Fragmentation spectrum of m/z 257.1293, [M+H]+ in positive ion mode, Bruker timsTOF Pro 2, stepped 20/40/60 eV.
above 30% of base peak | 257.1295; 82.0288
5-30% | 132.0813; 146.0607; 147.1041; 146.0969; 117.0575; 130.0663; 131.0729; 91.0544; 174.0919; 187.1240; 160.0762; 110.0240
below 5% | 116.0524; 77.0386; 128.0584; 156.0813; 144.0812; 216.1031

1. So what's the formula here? C15H16N2O2
2. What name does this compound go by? 6-methyl-1-(3-methyl-1,2-oxazole-5-carbonyl)-1,2,3,4-tetrahydroquinoline
3. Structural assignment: Cc1ccc2c(c1)CCCN2C(=O)c1cc(C)no1
